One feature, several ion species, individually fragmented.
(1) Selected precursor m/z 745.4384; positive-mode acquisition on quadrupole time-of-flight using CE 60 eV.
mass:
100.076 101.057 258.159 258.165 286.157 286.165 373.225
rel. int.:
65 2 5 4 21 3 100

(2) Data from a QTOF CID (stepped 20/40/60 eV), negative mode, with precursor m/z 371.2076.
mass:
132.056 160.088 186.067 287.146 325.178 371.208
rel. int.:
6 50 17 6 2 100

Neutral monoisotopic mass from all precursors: 372.2156 from 745.4384 as [2M+H]+, 372.2149 from 371.2076 as [M-H]-.
{"formula": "C20H28N4O3", "fragments": "from the [M-H]- precursor, 186.067 C10H8N3O-, 160.088 C9H10N3-", "smiles": "N#Cc1c2c(n(CC3CCCO3)c1NC(=O)CN1CCOCC1)CCCC2"}
